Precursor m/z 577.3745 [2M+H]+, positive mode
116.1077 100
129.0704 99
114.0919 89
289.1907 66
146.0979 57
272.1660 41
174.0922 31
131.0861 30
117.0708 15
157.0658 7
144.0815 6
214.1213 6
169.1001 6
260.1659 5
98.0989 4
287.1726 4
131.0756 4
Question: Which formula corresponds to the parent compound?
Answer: C17H24N2O2
Question: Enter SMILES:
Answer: CC1CN(C(=O)Cc2cccc3c2CCNC3)C(C)CO1
Question: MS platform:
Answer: Bruker timsTOF Pro 2
Question: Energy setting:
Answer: 60 eV
Question: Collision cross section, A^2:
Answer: 243.3
